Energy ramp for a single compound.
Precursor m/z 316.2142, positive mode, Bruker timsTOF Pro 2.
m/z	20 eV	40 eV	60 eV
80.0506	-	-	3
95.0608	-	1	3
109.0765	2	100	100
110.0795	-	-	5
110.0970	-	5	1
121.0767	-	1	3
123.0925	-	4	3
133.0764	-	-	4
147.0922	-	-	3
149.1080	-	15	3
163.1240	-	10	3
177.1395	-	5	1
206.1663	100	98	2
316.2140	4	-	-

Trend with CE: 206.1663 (C12H20N3+) dominant early, 109.0765 (C6H9N2+) dominant late.
- Adduct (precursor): [M+H]+
- Assign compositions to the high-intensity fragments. 206.1663 C12H20N3+; 149.1080 C9H13N2+; 109.0765 C6H9N2+
- Formula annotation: C17H25N5O
- Deduced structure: CC(c1nc(C2CC2)no1)N1Cc2cnn(C)c2CC(C)(C)C1
